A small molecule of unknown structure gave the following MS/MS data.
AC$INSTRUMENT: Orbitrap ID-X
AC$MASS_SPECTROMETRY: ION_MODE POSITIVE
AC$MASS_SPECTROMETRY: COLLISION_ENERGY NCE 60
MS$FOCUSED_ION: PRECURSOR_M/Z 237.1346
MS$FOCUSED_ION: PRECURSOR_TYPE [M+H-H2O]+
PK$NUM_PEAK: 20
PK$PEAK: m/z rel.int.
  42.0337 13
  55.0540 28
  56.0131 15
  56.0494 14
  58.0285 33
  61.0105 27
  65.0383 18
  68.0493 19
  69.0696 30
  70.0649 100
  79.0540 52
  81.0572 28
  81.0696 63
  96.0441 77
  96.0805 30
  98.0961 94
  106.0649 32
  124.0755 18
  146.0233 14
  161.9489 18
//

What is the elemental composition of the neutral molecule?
C11H18N4O3
Detected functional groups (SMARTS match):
alcohol, urea, piperidine
Write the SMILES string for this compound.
Cc1nc(CNC(=O)N2CCCC(C)(O)C2)no1
